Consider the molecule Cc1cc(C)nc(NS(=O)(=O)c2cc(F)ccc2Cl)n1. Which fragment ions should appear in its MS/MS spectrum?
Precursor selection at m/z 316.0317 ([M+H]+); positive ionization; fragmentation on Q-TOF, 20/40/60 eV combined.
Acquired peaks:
BIG PEAKS (above 30% of base peak): 123.080 316.032 | MID-SIZE PEAKS (5-30%): 95.061 96.069 128.991 | SMALL PEAKS (below 5%): 83.061 108.984 156.997 186.034 192.952
CCS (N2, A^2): 162.0
